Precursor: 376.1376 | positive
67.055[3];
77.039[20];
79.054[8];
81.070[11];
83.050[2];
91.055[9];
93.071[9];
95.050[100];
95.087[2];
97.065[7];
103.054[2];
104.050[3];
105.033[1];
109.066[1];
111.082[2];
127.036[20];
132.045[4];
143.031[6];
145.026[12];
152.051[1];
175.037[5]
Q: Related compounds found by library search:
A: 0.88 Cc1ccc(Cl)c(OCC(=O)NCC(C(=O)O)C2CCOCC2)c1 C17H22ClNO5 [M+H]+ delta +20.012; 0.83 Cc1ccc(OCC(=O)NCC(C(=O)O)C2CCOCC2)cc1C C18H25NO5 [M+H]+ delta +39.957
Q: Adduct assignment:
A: [M+H]+
Q: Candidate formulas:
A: C17H20F3NO5 (+2.6 ppm), C18H22ClN5S (+5.0 ppm), C16H21F3N3O2P (-5.4 ppm); 95 CHNOPSFCl formulas within 10 ppm
Q: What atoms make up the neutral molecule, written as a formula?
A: C17H20F3NO5
Q: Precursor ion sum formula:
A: C17H21F3NO5+
Q: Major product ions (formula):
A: 145.026 C7H4F3+, 127.036 C7H5F2+, 95.050 C6H7O+, 81.070 C6H9+, 77.039 C6H5+
Q: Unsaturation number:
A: 7
Q: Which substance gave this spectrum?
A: 2-(oxan-4-yl)-3-{2-[2-(trifluoromethyl)phenoxy]acetamido}propanoic acid
Q: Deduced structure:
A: O=C(COc1ccccc1C(F)(F)F)NCC(C(=O)O)C1CCOCC1
Q: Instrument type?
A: Bruker timsTOF Pro 2
Q: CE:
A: 60 eV
Q: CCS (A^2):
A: 180.6
